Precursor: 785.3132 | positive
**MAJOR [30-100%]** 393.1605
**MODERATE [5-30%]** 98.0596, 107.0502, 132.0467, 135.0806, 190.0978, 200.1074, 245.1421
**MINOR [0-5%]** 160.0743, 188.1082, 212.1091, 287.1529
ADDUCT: [2M+H]+
FORMULA: C18H24N4O4S
PRECURSOR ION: C36H49N8O8S2+
FRAGMENTS: 190.0978 C10H12N3O+, 132.0467 C5H10NOS+, 107.0502 C7H7O+
SMILES: CCOc1ccc(-c2cn(C3CN(C(=O)CS(=O)(=O)C(C)C)C3)nn2)cc1
NAME: 1-{3-[4-(4-ethoxyphenyl)-1H-1,2,3-triazol-1-yl]azetidin-1-yl}-2-(propane-2-sulfonyl)ethan-1-one
INSTRUMENT: Bruker timsTOF Pro 2
COLLISION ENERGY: 60 eV
CCS: 266.5
